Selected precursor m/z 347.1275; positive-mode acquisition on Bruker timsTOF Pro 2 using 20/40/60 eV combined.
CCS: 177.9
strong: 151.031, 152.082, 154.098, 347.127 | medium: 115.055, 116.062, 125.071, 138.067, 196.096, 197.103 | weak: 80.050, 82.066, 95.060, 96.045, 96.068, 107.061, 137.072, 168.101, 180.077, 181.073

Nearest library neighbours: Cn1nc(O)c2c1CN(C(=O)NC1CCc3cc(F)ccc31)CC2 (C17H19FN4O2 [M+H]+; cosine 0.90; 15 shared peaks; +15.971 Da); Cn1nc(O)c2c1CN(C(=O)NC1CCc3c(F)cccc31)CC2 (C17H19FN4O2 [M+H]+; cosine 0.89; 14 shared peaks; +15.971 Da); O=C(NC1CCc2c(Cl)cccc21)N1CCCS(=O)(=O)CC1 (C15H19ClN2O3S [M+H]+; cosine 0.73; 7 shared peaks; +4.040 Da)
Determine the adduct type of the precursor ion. [M+H]+
Monoisotopic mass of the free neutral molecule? 346.1197
Deduce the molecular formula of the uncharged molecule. C17H19ClN4O2
Calculate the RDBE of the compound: 10
Molecular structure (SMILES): Cn1nc(O)c2c1CN(C(=O)NC1CCc3cc(Cl)ccc31)CC2
